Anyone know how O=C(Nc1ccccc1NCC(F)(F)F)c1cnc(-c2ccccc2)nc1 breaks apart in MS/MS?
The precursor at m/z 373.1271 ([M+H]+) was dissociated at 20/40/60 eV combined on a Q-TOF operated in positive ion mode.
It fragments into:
mz,intensity,formula
77.039,2,
104.050,15,C7H6N+
128.050,18,
132.069,3,
155.061,26,
157.076,3,C10H9N2+
159.080,5,
160.063,7,
173.071,2,
183.056,100,C11H7N2O+
187.075,9,
201.064,13,C9H8F3N2+
270.085,13,
373.128,32,C19H16F3N4O+
CCS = 188.4
